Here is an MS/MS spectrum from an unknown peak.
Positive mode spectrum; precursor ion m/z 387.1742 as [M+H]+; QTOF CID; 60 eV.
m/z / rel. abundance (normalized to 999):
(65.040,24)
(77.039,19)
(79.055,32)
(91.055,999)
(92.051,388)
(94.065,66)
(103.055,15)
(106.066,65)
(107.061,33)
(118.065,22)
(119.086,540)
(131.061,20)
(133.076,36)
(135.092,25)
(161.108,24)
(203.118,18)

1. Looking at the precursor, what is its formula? C21H27N2O3S+
2. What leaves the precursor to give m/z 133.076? C13H18O3S
3. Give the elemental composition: C21H26N2O3S
4. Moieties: amide; benzene ring; pyridine
5. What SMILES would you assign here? CC(C)(CC(=O)N(Cc1cccnc1)C1CCS(=O)(=O)C1)c1ccccc1
